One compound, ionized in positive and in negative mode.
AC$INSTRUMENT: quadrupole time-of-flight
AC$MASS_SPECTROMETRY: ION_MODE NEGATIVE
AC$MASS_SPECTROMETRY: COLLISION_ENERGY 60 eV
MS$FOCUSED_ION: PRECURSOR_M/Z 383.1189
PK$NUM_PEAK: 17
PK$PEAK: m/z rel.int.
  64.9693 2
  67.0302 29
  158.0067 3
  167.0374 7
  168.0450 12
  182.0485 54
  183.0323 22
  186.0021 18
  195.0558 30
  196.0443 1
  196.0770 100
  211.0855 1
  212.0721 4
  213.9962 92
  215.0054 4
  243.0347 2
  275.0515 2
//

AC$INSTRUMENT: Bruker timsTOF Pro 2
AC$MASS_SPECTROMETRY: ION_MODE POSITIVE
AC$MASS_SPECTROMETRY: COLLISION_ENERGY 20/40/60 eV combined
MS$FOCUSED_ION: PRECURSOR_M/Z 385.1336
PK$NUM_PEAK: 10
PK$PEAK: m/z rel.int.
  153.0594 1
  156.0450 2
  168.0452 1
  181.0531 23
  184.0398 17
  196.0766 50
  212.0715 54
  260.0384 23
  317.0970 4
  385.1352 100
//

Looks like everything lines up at 384.1262 from 383.1189 as [M-H]-, 384.1263 from 385.1336 as [M+H]+ neutral.
formula	C19H20N4O3S
fragments	from the [M+H]+ precursor, 317.0970 C16H17N2O3S+; 260.0384 C13H10NO3S+; 196.0766 C13H10NO+
smiles	c12c3cccc1c(S(=O)(=O)NCCCn1ccnc1)ccc2N(CC)C3=O
